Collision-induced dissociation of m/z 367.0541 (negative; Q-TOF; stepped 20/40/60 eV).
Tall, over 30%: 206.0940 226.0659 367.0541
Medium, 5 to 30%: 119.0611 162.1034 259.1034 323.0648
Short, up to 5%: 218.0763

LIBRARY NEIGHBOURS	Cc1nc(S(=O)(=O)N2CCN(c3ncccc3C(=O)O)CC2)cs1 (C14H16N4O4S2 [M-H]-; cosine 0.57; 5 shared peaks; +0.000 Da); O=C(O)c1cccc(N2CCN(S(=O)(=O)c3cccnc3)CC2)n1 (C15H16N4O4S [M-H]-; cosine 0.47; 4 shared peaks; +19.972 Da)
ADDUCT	[M-H]-
FORMULA	C14H16N4O4S2
FRAGMENTS	323.0648 C13H15N4O2S2-; 226.0659 C9H12N3O2S-; 206.0940 C10H12N3O2-; 162.1034 C9H12N3-; 119.0611 C7H7N2-
NAME	6-{4-[(2-methyl-1,3-thiazol-4-yl)sulfonyl]piperazin-1-yl}pyridine-2-carboxylic acid
SMILES	Cc1nc(S(=O)(=O)N2CCN(c3cccc(C(=O)O)n3)CC2)cs1
